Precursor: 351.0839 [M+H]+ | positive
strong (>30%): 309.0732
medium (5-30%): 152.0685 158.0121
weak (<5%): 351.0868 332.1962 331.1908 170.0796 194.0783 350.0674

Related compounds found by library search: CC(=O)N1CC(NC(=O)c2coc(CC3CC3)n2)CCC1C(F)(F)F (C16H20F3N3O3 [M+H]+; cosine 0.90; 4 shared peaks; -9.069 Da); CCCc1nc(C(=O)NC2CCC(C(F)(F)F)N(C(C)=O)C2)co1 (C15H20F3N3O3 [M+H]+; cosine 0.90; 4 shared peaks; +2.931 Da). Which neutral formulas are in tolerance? C13H14ClF3N4O2 (+2.5 ppm), C12H16ClFN4O5 (-7.7 ppm), C14H9F3N6O2 (+7.8 ppm); 126 CHNOPSFCl formulas within 10 ppm. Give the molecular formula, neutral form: C13H14ClF3N4O2. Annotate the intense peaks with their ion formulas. 309.0732 C11H13ClF3N4O+; 158.0121 C5H5ClN3O+; 152.0685 C6H9F3N+. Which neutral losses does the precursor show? C2H2O (ketene) to 309.0732. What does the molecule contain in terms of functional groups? amide; piperidine; pyrimidine; trifluoromethyl; aryl chloride. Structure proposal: CC(=O)N1CC(NC(=O)c2ncncc2Cl)CCC1C(F)(F)F. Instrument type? Bruker timsTOF Pro 2. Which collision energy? 20 eV. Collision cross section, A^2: 172.5.
